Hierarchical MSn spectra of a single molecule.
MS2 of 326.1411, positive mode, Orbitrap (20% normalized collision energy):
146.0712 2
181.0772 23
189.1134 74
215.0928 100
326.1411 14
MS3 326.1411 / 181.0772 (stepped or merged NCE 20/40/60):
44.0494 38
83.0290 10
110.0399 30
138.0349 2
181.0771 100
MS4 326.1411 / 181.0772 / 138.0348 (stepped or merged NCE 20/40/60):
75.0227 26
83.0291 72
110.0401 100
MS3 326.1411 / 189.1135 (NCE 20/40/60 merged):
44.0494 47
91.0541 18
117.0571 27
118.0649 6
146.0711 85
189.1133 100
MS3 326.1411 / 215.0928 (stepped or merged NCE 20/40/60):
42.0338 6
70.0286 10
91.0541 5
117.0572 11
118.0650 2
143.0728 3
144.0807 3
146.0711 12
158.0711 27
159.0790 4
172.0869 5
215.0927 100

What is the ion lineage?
C17H17FN5O+, minus C8H7N3 gives C9H10FN2O+, minus C2H5N gives C7H5FNO+
C17H17FN5O+, minus C7H4FNO gives C10H13N4+
C17H17FN5O+, minus C6H6FN gives C11H11N4O+
PRECURSOR_TYPE: [M+H]+
Composition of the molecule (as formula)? C17H16FN5O
Structure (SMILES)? c1ccnc(-c2ccn(CCNC(=O)Nc3ccc(F)cc3)n2)c1
